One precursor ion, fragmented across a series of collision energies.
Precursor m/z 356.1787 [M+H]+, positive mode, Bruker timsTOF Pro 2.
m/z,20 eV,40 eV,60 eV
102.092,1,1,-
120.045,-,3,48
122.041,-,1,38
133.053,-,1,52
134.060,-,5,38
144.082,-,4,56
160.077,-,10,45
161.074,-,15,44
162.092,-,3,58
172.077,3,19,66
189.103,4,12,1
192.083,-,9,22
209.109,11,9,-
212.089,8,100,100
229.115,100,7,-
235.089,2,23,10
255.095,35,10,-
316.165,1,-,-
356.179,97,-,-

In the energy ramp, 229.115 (C11H15F2N2O+) starts as the base peak and 212.089 (C11H12F2NO+) ends as it.
1. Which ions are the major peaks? 255.095 C12H13F2N2O2+; 229.115 C11H15F2N2O+; 212.089 C11H12F2NO+; 134.060 C8H8NO+; 122.041 C7H5FN+
2. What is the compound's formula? C17H23F2N3O3
3. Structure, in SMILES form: FC(F)Oc1ccccc1N1CCC(NC(=O)NC2CCOCC2)C1
